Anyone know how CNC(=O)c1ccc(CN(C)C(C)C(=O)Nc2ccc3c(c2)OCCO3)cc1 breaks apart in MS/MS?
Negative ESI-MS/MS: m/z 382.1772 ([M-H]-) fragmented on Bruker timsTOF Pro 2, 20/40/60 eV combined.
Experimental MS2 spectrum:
strong (>30%): 122.0250 [C6H4NO2-] 150.0558 [C8H8NO2-] 206.0819 [C11H12NO3-] 382.1784 [C21H24N3O4-]
medium (5-30%): 94.0298 [C5H4NO-] 149.0111 [C7H3NO3-] 175.0885 [C10H11N2O-]
weak (<5%): 95.0147 120.0456 [C7H6NO-] 121.0174 [C6H3NO2-]
